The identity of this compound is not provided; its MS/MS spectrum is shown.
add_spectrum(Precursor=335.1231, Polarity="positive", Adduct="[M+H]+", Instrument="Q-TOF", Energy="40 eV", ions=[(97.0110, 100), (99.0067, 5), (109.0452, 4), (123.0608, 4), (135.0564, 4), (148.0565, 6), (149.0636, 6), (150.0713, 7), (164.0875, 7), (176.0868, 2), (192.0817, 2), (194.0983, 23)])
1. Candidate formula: C17H19FN2O2S
2. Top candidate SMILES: O=C(CN1CCOC(c2ccc(F)cc2)C1)NCc1cccs1
